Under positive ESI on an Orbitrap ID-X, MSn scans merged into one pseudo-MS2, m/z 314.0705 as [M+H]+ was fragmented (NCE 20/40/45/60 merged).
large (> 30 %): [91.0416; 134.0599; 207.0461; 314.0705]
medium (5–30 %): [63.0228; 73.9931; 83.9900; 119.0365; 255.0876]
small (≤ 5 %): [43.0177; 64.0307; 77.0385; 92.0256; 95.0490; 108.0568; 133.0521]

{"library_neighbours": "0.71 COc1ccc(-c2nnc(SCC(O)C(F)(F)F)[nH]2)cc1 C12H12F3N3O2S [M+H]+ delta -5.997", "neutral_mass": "313.0633", "candidate_formulas": "C14H11N5O2S (-0.4 ppm), C13H13ClFN3O3 (+0.9 ppm), C15H17Cl2NO2 (-1.3 ppm), C9H17ClF4NO2P (+3.4 ppm); 33 CHNOPSFCl formulas within 5 ppm", "formula": "C14H11N5O2S", "precursor_ion": "C14H12N5O2S+", "fragments": "95.0490 C6H7O+; 92.0256 C6H4O+; 77.0385 C6H5+; 64.0307 C5H4+; 63.0228 C5H3+", "smiles": "COc1ccc(-c2nnc3sc(-c4cnoc4C)nn23)cc1"}
